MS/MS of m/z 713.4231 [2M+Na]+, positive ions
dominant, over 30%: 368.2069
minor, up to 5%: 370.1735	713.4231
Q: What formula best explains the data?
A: C18H27N5O2
Q: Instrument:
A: Bruker timsTOF Pro 2
Q: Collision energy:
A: 20 eV
Q: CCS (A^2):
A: 260.7
